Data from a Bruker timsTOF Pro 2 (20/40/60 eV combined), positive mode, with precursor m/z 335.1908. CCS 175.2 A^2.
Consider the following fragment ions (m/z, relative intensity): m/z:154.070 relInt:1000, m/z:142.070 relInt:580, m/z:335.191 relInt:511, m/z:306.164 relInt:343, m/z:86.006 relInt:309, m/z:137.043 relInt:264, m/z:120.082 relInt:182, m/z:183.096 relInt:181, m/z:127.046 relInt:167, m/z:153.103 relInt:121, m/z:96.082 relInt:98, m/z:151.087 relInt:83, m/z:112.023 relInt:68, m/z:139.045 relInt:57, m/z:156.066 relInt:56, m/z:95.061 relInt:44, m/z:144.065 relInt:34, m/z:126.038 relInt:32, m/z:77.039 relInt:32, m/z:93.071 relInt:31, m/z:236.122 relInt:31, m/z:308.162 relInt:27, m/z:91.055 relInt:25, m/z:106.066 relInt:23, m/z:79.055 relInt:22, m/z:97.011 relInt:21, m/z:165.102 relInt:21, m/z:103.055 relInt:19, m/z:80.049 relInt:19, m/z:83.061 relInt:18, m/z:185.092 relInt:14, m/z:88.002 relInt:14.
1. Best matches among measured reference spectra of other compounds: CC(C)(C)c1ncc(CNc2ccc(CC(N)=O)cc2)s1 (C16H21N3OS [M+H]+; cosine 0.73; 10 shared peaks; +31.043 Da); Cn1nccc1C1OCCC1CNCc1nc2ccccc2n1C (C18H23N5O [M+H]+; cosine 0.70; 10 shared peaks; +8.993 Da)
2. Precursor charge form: [M+H]+
3. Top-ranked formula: C17H26N4OS
4. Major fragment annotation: 306.164 C16H24N3OS+; 154.070 C8H12NS+; 142.070 C7H12NS+
5. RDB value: 7
6. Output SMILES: Cn1nccc1C1OCCC1CNCc1cnc(C(C)(C)C)s1
7. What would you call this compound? [(2-tert-butyl-1,3-thiazol-5-yl)methyl]({[(2R,3S)-2-(1-methyl-1H-pyrazol-5-yl)oxolan-3-yl]methyl})amine
